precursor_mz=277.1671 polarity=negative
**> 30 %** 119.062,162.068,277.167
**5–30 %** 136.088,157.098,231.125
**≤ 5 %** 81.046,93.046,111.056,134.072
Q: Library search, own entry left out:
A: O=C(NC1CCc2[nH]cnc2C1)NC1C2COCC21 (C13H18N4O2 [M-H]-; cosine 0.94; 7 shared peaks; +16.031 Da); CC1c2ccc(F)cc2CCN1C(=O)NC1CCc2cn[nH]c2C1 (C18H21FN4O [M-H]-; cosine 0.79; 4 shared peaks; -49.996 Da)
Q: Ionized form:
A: [M-H]-
Q: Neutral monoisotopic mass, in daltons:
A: 278.1743
Q: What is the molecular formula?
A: C14H22N4O2
Q: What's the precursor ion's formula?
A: C14H21N4O2-
Q: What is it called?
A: 3-[(1s,3s)-3-ethoxycyclobutyl]-1-(4,5,6,7-tetrahydro-1H-1,3-benzodiazol-5-yl)urea
Q: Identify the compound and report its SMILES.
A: C(C)OC1CC(NC(=O)NC2CCc3[nH]cnc3C2)C1
Q: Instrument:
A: Bruker timsTOF Pro 2
Q: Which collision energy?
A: 20/40/60 eV combined
Q: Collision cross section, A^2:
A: 182.0
